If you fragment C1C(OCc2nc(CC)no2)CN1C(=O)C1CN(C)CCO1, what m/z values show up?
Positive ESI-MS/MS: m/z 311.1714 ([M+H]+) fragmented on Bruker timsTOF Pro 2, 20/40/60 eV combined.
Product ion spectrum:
- big peaks [over 30%]: 100.0762 [C5H10NO+]	311.1721 [C14H23N4O4+]
- mid-size peaks [5 to 30%]: 70.0662 [C4H8N+]	72.0819 [C4H10N+]
- small peaks [up to 5%]: 228.1349 [C10H18N3O3+]	256.1299 [C11H18N3O4+]	145.0979 [C6H13N2O2+]
